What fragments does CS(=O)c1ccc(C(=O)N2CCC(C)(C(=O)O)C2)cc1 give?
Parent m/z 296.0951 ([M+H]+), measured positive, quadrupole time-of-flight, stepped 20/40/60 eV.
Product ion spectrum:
major (>30%):
121.029, 151.993, 167.017, 296.096
moderate (5-30%):
92.026, 96.003, 104.026, 120.021, 123.999, 235.067, 250.090, 281.073
minor (<5%):
76.031, 84.081, 111.027, 112.076
CCS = 171.0
